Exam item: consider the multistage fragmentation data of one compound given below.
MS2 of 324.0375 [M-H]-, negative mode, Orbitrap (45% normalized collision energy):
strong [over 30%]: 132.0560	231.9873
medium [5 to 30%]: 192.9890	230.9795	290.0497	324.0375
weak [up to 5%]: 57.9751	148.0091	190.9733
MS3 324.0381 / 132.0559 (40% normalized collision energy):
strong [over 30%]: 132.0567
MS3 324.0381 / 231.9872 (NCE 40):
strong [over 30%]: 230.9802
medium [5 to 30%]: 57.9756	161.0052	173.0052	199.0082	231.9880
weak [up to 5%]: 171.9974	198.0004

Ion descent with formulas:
C15H10N5S2-, minus C6H6N gives C9H4N4S2-
Formula:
C15H11N5S2
Compound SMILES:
Cc1ccncc1Nc1nc(-c2ccc3nsnc3c2)cs1
